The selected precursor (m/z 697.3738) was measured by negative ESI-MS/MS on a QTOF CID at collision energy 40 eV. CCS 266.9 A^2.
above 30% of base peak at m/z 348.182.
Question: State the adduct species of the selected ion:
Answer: [2M-H]-
Question: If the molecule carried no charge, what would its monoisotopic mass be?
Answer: 349.1903
Question: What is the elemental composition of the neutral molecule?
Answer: C20H23N5O
Question: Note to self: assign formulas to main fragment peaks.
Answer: 348.182 C20H22N5O-
